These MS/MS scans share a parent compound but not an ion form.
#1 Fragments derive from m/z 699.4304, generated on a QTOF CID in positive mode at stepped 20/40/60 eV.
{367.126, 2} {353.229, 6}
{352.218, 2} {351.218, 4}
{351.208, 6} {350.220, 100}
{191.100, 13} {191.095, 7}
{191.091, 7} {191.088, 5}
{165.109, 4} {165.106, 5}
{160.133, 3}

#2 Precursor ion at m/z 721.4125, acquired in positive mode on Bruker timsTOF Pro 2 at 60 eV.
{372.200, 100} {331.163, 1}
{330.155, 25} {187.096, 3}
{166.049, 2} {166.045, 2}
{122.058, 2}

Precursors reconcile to 349.2116 from 699.4304 as [2M+H]+; 349.2116 from 721.4125 as [2M+Na]+.
FORMULA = C17H27N5O3
FRAGMENTS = from the [2M+H]+ precursor, 350.220 C17H28N5O3+
SMILES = N(C(=O)C1=C(C)N(C)c2ncnn2C1C)C(C)CCC(=O)OC(C)C
